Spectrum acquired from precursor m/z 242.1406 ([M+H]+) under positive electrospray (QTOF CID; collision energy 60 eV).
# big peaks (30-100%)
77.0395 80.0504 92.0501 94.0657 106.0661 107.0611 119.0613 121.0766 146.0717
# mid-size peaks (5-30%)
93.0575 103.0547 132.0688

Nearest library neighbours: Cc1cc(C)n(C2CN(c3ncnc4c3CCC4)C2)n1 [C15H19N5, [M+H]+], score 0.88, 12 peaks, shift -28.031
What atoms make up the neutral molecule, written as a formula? C13H15N5
Give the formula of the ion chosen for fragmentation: C13H16N5+
Structure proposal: c1cnn(C2CN(c3ncnc4c3CCC4)C2)c1
